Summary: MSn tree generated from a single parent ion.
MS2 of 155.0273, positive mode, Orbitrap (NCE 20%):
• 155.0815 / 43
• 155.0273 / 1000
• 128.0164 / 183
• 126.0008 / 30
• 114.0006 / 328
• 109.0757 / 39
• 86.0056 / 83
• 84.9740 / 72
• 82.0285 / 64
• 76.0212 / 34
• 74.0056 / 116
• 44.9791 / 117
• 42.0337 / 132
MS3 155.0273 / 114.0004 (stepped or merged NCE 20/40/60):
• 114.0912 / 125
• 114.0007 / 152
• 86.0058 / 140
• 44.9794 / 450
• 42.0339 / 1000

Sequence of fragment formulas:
C6H7N2OS+, minus C2H3N gives C4H4NOS+
{"adduct": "[M+H-H2O]+", "formula": "C6H8N2O2S", "smiles": "CNc1snc(C)c1C(=O)O"}
